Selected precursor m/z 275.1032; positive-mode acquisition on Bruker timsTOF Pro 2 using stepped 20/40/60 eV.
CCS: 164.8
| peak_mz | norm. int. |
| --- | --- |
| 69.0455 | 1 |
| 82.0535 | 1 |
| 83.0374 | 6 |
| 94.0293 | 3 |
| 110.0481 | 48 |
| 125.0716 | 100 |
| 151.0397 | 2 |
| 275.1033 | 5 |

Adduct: [M+H]+
Precursor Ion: C14H15N2O4+
Fragments: 125.0716 C6H9N2O+; 110.0481 C5H6N2O+
Formula: C14H14N2O4
Rdbe: 9
Groups: amide, phenol, methoxy, benzene ring, pyridine
Smiles: COc1ccc(C(=O)Nc2cnccc2OC)c(O)c1
